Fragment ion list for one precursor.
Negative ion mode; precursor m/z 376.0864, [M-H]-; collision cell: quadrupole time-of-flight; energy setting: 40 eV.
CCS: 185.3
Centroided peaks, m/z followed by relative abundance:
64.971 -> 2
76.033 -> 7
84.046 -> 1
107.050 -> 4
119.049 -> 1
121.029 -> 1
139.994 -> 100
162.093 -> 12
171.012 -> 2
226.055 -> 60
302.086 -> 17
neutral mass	377.0933
fragments	302.086 C16H16NO3S-, 226.055 C10H12NO3S-, 162.093 C10H12NO-, 139.994 C6H4O2S-, 76.033 C6H4-
formula	C18H19NO6S
rdbe	10
groups	carboxylic acid; methoxy; sulfonamide; benzene ring; morpholine
smiles	c1cc(S(=O)(=O)N2CCOCC2c2ccccc2)cc(C(=O)O)c1OC
